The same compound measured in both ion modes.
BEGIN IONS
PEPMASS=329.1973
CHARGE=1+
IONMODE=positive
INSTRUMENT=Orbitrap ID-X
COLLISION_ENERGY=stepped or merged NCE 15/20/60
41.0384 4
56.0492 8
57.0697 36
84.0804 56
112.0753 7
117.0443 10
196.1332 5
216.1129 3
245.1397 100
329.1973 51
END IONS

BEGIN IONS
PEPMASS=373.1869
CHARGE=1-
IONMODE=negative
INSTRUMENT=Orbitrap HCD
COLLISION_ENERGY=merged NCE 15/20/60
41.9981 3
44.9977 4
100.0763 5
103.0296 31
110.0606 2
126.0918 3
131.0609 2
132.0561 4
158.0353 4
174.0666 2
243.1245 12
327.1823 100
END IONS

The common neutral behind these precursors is 328.1900 from 329.1973 as [M+H]+, 328.1887 from 373.1869 as [M+HCOO]-.
What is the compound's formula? C18H24N4O2. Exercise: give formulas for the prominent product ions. from the [M+H]+ precursor, 245.1397 C13H17N4O+; 117.0443 C7H5N2+; 84.0804 C5H10N+; 57.0697 C4H9+; 56.0492 C3H6N+. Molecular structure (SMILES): CCC(C)C(=O)N1CCCC(C(=O)NCc2ccnc(C#N)c2)C1.
